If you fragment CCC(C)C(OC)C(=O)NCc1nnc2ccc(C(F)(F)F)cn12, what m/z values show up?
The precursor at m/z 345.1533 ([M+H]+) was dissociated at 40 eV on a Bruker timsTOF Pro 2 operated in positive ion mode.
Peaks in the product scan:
69.0700  114;
101.0967  397;
146.0222  68;
163.0485  133;
188.0439  972;
200.0438  863;
217.0705  159;
228.0623  103;
243.0497  999;
273.0602  108;
285.1327  158;
345.1547  79
Collision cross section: 176.9
